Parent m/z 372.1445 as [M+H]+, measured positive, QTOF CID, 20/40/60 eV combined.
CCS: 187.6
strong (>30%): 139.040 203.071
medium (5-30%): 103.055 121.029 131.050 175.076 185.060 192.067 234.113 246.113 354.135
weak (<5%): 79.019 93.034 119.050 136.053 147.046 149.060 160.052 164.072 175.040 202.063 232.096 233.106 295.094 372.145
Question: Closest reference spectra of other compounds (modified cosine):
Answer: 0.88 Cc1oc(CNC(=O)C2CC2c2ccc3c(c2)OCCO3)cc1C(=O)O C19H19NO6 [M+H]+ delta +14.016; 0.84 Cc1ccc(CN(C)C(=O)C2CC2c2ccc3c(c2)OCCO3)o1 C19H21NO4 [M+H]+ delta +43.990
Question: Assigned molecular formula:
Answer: C20H21NO6
Question: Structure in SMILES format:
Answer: Cc1oc(CN(C)C(=O)C2CC2c2ccc3c(c2)OCCO3)cc1C(=O)O
